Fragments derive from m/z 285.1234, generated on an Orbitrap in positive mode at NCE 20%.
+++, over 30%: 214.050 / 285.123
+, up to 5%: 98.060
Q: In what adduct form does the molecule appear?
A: [M+H]+
Q: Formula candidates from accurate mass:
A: C16H16N2O3 (+0.1 ppm), C9H22ClN4O2P (-2.7 ppm), C10H22Cl2N4O (-3.3 ppm), C11H16F4N2O2 (+4.7 ppm); 16 CHNOPSFCl formulas within 5 ppm
Q: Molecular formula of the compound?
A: C16H16N2O3
Q: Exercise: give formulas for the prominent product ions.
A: 214.050 C12H8NO3+, 98.060 C5H8NO+
Q: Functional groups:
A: amide; benzene ring; pyrrolidine; furan
Q: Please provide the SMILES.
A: O=C(Nc1cccc(C(=O)N2CCCC2)c1)c1ccco1
